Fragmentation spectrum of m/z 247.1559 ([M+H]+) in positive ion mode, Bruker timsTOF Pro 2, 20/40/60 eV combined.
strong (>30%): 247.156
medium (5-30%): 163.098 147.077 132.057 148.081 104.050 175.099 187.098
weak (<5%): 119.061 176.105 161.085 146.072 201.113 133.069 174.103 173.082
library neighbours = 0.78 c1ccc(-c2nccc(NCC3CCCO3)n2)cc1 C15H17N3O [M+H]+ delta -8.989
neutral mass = 246.1481
candidate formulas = C13H18N4O (+2.3 ppm), C10H19FN4O2 (-2.4 ppm), C13H26S2 (+4.2 ppm), C11H23N2O2P (-4.4 ppm); 7 CHNOPSFCl formulas within 10 ppm
formula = C13H18N4O
fragments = 187.098 C10H11N4+; 175.099 C9H11N4+; 163.098 C8H11N4+; 146.072 C8H8N3+; 132.057 C7H6N3+
smiles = Cc1nn(C)c2nccc(NCC3CCCO3)c12
